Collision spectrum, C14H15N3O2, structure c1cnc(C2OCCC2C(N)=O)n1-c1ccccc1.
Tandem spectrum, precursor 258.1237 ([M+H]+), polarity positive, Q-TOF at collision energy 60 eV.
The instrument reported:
77.0385 240
81.0448 204
82.0527 554
91.0544 813
104.0497 265
115.0546 376
117.0575 390
118.0651 322
145.0771 326
154.0651 168
157.0767 260
169.0763 488
181.0763 314
182.0841 438
183.0920 999
195.0909 169
Collision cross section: 153.3
